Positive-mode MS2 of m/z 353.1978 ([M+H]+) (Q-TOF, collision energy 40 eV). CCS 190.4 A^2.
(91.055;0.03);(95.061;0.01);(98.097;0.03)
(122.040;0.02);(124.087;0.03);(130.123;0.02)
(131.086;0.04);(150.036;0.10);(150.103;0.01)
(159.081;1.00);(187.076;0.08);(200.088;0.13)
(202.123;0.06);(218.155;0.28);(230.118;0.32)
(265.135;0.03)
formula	C20H24N4O2
smiles	Cc1ccc2c(CC(=O)N3CCNCC3c3cnn(C)c3)coc2c1C
